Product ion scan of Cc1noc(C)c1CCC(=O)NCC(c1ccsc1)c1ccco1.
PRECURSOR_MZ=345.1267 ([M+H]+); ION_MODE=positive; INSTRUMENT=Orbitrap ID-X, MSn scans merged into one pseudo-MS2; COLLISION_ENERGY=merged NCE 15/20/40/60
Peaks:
High [30-100%]	109.0105	177.0369	65.0385
Mid [5-30%]	169.0971	110.0599	93.0334	115.0541	345.1267	134.0184	43.0178	97.0106	126.0371
